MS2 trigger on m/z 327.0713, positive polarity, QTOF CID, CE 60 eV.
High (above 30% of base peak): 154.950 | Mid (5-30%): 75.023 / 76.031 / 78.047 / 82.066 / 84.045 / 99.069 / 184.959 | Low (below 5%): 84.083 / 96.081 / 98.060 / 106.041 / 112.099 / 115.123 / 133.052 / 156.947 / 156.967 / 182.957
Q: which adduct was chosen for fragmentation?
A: [M+H]+
Q: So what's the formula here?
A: C14H19BrN2O2
Q: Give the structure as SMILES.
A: Brc1cccc(OCC(=O)N2CC(C)NC(C)C2)c1
Q: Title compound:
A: 2-(3-bromophenoxy)-1-(3,5-dimethylpiperazin-1-yl)ethan-1-one
